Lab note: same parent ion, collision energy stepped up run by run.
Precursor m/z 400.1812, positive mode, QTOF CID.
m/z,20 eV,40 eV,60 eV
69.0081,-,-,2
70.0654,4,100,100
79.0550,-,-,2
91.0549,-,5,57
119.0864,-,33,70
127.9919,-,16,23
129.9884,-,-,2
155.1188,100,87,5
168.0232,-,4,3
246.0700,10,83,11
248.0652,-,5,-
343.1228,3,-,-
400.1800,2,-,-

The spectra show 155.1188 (C8H15N2O+) as the strongest signal at low energy, with 70.0654 (C4H8N+) taking its place at high energy.
adduct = [M+H]+
formula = C20H25N5O2S
smiles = CC(C)(c1ccccc1)c1nnc(NC(=O)N2CCCC2C(=O)NC2CC2)s1
